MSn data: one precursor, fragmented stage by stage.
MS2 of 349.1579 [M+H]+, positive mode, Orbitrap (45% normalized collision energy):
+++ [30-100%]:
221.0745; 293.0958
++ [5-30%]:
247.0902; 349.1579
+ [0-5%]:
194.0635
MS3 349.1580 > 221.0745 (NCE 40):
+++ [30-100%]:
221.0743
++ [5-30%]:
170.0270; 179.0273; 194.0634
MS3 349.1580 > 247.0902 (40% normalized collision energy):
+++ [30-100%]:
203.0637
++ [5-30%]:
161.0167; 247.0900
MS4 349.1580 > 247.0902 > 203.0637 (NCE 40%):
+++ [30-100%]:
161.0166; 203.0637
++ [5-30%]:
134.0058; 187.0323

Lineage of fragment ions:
C18H25N2O3S+ -(C7H12O2)-> C11H13N2OS+
C18H25N2O3S+ -(C5H10O2)-> C13H15N2OS+ -(C2H4O)-> C11H11N2S+
- Predicted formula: C18H24N2O3S
- Assigned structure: CCCCOC(=O)C(C)n1cnc2sc3c(c2c1=O)CCC(C)C3
